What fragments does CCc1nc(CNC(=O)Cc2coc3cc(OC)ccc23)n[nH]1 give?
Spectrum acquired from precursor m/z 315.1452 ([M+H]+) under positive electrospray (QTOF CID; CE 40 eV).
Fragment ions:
110.072	35 "C5H8N3+"
118.041	4
127.098	9 "C5H11N4+"
133.065	20 "C9H9O+"
146.037	2
161.060	100 "C10H9O2+"
189.055	15 "C11H9O3+"
